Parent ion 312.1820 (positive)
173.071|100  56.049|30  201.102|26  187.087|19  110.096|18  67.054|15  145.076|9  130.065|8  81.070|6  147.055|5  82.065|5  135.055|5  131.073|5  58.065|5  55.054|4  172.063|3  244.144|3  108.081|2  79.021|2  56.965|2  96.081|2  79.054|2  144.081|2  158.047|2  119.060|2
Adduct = [M+H]+
Formula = C17H21N5O
Fragments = 201.102 C12H13N2O+; 187.087 C11H11N2O+; 173.071 C10H9N2O+; 145.076 C9H9N2+; 110.096 C7H12N+; 81.070 C6H9+; 67.054 C5H7+; 56.049 C3H6N+
Rdbe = 10
Smiles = [nH]1c(=O)n(C2CCN(CCn3cccn3)CC2)c2ccccc12
Instrument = Orbitrap ID-X
Collision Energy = NCE 60
